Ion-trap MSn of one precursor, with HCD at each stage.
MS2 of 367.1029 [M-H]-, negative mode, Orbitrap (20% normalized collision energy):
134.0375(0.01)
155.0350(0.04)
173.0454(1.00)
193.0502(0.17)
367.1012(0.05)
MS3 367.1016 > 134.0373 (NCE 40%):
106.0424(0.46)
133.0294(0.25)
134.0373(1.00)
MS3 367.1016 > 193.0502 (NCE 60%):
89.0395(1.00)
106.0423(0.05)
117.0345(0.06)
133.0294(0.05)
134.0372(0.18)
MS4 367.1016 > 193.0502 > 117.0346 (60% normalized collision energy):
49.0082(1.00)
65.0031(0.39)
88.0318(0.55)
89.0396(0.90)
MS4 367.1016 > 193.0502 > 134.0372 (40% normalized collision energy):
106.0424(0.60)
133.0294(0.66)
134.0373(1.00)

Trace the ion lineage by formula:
C17H19O9- -(C9H13O7)-> C8H6O2-
C17H19O9- -(C7H10O5)-> C10H9O4- -(C2H4O3)-> C8H5O-
C17H19O9- -(C7H10O5)-> C10H9O4- -(C2H3O2)-> C8H6O2-
What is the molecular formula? C17H20O9. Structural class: Organic oxygen compounds > Organooxygen compounds > Alcohols and polyols. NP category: Shikimates and Phenylpropanoids / Phenylpropanoids (C6-C3) / Cinnamic acids and derivatives. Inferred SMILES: COc1cc(C=CC(=O)OC2C(O)CC(O)(C(=O)O)CC2O)ccc1O. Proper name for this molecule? 4-Feruloylquinic acid.
